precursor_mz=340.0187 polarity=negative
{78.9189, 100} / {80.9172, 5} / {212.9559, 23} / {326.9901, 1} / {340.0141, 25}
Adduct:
[M-H]-
Top-ranked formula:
C14H16BrNO4
Fingerprint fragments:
78.9189 = bromide
What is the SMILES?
Cc1ccc(C(=O)N2CCOC(CC(=O)O)C2)c(Br)c1
Name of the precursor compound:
2-[4-(2-bromo-4-methylbenzoyl)morpholin-2-yl]acetic acid
Instrument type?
Bruker timsTOF Pro 2
CE:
20/40/60 eV combined
CCS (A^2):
175.4
